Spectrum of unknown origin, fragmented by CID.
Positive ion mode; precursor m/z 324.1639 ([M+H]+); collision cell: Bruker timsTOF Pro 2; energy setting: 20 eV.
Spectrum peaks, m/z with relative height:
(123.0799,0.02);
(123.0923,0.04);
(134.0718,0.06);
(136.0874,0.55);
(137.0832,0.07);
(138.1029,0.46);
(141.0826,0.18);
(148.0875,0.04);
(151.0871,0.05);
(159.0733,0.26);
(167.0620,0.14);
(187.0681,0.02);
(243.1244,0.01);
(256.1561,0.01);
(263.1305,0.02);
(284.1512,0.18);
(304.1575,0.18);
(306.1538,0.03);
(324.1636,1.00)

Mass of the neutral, [M+H]+ basis: 324.1639 - 1.0073 = 323.1566 Da
We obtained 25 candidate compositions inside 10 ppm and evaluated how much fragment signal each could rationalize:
C17H23ClFN3 +0.5 ppm, 75%
C12H20F3N5O2 -0.9 ppm, 80%
C15H19F2N5O +2.7 ppm, 92%
Selected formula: C15H19F2N5O (error +2.7 ppm, RDBE 8).
Explained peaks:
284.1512 C15H18N5O+, loss of F2H2
159.0733 C7H9F2N2+, loss of C8H11N3O
141.0826 C7H10FN2+, loss of C8H10FN3O
138.1029 C7H12N3+, loss of C8H8F2N2O
136.0874 C7H10N3+, loss of C8H10F2N2O
Final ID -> Cc1nn(C(F)F)c(C)c1CC(=O)Nc1cccnc1N(C)C | C15H19F2N5O
